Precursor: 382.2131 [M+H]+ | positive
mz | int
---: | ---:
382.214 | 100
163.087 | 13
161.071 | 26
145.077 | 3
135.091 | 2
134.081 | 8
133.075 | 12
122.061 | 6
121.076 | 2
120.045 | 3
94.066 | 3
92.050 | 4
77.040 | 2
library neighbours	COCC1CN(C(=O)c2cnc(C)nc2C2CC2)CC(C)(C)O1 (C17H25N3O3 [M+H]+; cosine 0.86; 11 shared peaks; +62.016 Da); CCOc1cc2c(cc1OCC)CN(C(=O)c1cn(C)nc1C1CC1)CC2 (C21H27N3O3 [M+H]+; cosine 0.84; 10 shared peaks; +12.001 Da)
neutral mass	381.2052
formula	C22H27N3O3
fragments	163.087 C9H11N2O+; 161.071 C9H9N2O+; 133.075 C8H9N2+
diagnostic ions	77.040 = phenyl
smiles	Cc1ncc(C(=O)N2CC(COc3ccccc3)OC(C)(C)C2)c(C2CC2)n1
instrument	Bruker timsTOF Pro 2
collision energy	20/40/60 eV combined
ccs	189.0
